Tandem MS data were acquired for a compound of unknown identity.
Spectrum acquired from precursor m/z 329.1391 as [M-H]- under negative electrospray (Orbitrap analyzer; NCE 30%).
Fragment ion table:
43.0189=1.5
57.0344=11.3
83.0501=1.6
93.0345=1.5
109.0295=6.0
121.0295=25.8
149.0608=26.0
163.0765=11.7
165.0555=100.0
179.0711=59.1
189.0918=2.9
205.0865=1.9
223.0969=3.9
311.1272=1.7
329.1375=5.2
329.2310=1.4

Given [M-H]-, one obtains M = 329.1391 + 1.0073 = 330.1464 Da.
The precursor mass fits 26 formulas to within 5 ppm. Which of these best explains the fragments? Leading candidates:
C17H24F2O2S -0.4 ppm, 100%
C19H22O5 -1.1 ppm, 100%
C14H23ClN4O3 +1.5 ppm, 100%
Coverage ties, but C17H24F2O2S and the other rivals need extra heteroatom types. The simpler C19H22O5 is right (-1.1 ppm; RDBE 9).
Working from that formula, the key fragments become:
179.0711 C10H11O3-, loss of C9H10O2
165.0555 C9H9O3-, loss of C10H12O2
163.0765 C10H11O2-, loss of C9H10O3
149.0608 C9H9O2-, loss of C10H12O3
121.0295 C7H5O2-, loss of C12H16O3
Which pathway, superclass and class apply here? Shikimates and Phenylpropanoids; Diarylheptanoids
Conclusion: (5S)-7-(3,4-dihydroxyphenyl)-5-hydroxy-1-(4-hydroxyphenyl)heptan-3-one, C19H22O5, O=C(CCc1ccc(O)cc1)CC(O)CCc1ccc(O)c(O)c1.
